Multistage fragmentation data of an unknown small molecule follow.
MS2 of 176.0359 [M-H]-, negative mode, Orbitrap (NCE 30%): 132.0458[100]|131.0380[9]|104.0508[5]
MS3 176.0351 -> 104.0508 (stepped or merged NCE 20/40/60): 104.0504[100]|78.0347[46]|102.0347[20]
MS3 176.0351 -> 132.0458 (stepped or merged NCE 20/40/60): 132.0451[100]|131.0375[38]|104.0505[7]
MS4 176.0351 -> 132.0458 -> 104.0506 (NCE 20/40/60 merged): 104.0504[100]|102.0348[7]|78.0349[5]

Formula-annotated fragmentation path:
C9H6NO3- -(C2O3)-> C7H6N-
C9H6NO3- -(CO2)-> C8H6NO- -(CO)-> C7H6N-
{"formula": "C9H7NO3", "smiles": "c12cc(O)ccc1c(C(=O)O)c[nH]2"}
